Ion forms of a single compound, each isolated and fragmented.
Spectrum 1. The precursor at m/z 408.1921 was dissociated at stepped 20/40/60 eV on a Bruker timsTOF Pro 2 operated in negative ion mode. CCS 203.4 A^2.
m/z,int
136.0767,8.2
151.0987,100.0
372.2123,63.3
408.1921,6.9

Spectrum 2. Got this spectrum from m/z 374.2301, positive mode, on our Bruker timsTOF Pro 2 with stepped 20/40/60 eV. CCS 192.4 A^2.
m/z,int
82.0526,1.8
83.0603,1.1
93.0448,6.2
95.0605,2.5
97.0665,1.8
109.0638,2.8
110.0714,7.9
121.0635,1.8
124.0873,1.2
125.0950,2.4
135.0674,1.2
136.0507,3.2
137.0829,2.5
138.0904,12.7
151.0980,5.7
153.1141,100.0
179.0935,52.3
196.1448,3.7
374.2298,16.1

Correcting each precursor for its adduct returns 373.2227 from 408.1921 as [M+Cl]-; 373.2228 from 374.2301 as [M+H]+.
{"formula": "C18H27N7O2", "fragments": "from the [M+Cl]- precursor, 372.2123 C18H26N7O2-, 151.0987 C7H11N4-, 136.0767 C8H10NO-", "smiles": "Cc1cc(NC(=O)NC2CCOC2c2cnn(C(C)C)c2)c(N(C)C)nn1"}
